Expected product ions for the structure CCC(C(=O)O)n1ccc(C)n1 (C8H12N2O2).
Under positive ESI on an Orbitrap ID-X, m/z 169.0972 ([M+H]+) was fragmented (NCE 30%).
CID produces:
[83.0601, 6]
[95.0601, 10]
[113.0707, 3]
[123.0914, 100]
[169.0971, 3]
